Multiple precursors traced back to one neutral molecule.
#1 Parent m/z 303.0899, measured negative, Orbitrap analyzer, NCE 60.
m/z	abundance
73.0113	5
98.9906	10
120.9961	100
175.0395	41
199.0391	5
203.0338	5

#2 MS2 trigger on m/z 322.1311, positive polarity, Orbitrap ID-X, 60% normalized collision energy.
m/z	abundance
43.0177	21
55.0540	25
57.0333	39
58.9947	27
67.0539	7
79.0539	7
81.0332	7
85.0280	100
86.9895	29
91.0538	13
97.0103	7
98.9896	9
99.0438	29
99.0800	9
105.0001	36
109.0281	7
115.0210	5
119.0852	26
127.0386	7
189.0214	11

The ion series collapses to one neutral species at 304.0972 from 303.0899 as [M-H]-; 304.0973 from 322.1311 as [M+NH4]+.
Formula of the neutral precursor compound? C13H20O6S. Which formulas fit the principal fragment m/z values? from the [M+NH4]+ precursor, 105.0001 C3H5O2S+, 86.9895 C3H3OS+, 58.9947 C2H3S+, 57.0333 C3H5O+, 43.0177 C2H3O+. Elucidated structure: CC1CCC(=O)CC(SCC(O)C(=O)O)CCC(=O)O1.
